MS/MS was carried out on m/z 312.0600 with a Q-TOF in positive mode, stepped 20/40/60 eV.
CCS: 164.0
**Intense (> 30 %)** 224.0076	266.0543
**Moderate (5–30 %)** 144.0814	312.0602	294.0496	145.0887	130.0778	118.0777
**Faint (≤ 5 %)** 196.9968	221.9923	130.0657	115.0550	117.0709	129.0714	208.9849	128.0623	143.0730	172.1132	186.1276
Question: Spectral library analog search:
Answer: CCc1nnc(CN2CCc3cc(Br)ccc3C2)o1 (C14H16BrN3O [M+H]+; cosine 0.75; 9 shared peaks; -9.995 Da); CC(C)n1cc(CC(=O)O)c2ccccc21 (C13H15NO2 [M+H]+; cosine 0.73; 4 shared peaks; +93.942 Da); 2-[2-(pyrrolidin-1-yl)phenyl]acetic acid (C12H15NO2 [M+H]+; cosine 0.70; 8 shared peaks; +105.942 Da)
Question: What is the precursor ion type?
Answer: [M+H]+
Question: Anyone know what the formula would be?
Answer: C14H18BrNO2
Question: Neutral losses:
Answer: H2O (water) to 294.0496
Question: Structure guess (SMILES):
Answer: Cc1cc(Br)c2c(c1)CN(C(=O)C(C)(C)O)CC2
